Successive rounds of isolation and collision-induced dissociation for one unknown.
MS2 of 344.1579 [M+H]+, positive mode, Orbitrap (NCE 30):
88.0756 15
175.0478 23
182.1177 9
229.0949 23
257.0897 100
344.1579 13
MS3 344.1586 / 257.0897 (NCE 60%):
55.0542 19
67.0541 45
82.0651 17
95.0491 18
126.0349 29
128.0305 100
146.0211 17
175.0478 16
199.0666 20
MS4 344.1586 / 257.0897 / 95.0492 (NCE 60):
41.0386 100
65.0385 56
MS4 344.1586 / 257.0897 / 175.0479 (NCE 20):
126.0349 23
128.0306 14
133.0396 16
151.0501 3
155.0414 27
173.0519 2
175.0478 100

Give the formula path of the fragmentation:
C16H21F3N3O2+, minus C4H9NO gives C12H12F3N2O+, minus C6H5F3N2 gives C6H7O+
C16H21F3N3O2+, minus C4H9NO gives C12H12F3N2O+, minus C5H6O gives C7H6F3N2+
1. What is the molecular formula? C16H20F3N3O2
2. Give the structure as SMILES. O=C(C1CCN(c2ncccc2C(F)(F)F)CC1)N1CCOCC1
3. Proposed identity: 4-{1-[3-(trifluoromethyl)pyridin-2-yl]piperidine-4-carbonyl}morpholine
